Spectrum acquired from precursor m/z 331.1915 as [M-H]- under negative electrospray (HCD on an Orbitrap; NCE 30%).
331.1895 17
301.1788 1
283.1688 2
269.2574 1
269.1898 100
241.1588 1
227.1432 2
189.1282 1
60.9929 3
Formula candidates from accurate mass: C20H28O4 (+0.1 ppm), C18H30F2OS (+0.7 ppm), C10H26F2N6O4 (+1.3 ppm), C17H29FO5 (-3.4 ppm), C21H24N4 (-4.0 ppm); 13 CHNOPSFCl formulas within 5 ppm
Neutral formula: C20H28O4
Annotated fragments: 269.1898 C19H25O-
NP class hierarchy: Terpenoids > Diterpenoids > Pimarane and Isopimarane diterpenoids
Top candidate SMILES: C=CC1(C)C=C2C(=O)CC3C(C)(C)CCCC3(C(=O)O)C2(O)CC1
Name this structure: sphaeropsidin C
Taxonomic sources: Sphaeropsis sapinea, Diplodia quercivora, among others
